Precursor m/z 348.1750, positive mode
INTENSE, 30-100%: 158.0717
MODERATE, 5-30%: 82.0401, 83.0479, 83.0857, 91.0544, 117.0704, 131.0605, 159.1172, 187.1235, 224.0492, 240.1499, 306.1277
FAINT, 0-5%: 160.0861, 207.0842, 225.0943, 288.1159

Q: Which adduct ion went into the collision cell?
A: [M+H]+
Q: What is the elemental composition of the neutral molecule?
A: C18H25N3O2S
Q: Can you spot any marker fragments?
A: 91.0544 = benzyl/tropylium
Q: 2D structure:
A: CC(C)n1nccc1NS(=O)(=O)c1ccc(C2CCCCC2)cc1
Q: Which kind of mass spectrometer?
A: Bruker timsTOF Pro 2
Q: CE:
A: 40 eV
Q: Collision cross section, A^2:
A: 191.2
